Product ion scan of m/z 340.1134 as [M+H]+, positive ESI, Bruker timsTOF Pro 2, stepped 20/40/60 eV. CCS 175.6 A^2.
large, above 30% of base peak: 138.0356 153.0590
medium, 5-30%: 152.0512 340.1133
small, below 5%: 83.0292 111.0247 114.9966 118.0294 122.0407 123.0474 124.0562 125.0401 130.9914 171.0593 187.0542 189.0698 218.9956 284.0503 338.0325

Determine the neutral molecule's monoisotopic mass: 339.1053. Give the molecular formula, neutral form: C15H18FN3O3S. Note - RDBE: 8. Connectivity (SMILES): CCC(C)n1cnc(S(=O)(=O)N2CCOc3cccc(F)c32)c1.
